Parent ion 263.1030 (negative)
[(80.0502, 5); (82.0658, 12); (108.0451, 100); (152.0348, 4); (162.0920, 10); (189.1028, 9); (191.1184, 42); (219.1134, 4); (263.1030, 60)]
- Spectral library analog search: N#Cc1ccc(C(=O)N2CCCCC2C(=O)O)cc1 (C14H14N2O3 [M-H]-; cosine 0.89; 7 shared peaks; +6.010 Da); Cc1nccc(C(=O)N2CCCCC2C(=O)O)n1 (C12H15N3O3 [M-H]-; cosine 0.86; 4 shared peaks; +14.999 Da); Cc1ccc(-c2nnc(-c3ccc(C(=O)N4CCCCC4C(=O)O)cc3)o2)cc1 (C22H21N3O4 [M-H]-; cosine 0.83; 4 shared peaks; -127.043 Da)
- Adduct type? [M-H]-
- Neutral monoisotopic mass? 264.1110
- Which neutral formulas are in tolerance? C7H17N6O3P (+1.1 ppm), C8H16F4N2O3 (+2.2 ppm), C13H16N2O4 (-2.8 ppm); 9 CHNOPSFCl formulas within 5 ppm
- From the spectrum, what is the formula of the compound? C13H16N2O4
- Label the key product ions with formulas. 219.1134 C12H15N2O2-, 191.1184 C11H15N2O-, 189.1028 C11H13N2O-, 108.0451 C6H6NO-, 82.0658 C5H8N-, 80.0502 C5H6N-
- Neutral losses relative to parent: CO2 (carbon dioxide) to 219.1134
- Sum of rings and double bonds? 7
- Which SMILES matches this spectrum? C1CCC(C(=O)O)N(C(=O)c2ccn(C)c(=O)c2)C1
- Which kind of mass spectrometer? Orbitrap ID-X
- Energy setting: NCE 20%
